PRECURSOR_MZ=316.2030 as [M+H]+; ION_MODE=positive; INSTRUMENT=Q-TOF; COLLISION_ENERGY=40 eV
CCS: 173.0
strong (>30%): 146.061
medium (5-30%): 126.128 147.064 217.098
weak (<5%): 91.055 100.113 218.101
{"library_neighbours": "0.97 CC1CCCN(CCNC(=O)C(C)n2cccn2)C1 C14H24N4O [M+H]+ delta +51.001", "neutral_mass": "315.1947", "candidate_formulas": "C9H27FN7O2P (+3.0 ppm), C18H25N3O2 (+3.3 ppm), C8H23F2N9O2 (+4.6 ppm); 19 CHNOPSFCl formulas within 10 ppm", "formula": "C18H25N3O2", "smiles": "CC1(C)CCN(CCNC(=O)CN2Cc3ccccc3C2=O)C1"}
